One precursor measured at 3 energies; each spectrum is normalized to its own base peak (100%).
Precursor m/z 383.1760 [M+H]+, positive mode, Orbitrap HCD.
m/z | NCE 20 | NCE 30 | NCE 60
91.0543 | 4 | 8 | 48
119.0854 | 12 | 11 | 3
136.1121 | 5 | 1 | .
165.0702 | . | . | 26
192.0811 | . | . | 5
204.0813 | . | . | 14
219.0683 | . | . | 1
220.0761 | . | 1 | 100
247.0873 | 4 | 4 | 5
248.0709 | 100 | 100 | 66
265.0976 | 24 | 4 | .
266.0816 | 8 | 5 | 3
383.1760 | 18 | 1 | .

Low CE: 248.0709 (C16H10NO2+) most intense. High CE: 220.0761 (C15H10NO+) most intense.
FRAGMENTS	265.0976 C16H13N2O2+, 248.0709 C16H10NO2+, 220.0761 C15H10NO+, 204.0813 C15H10N+, 119.0854 C9H11+, 91.0543 C7H7+
FORMULA	C25H22N2O2
CLASS	Organoheterocyclic compounds > Quinolines and derivatives
NAME	3-hydroxy-2-phenyl-N-(1-phenylpropyl)quinoline-4-carboxamide
SMILES	c1ccccc1C(CC)NC(=O)c1c(O)c(-c2ccccc2)nc2ccccc12
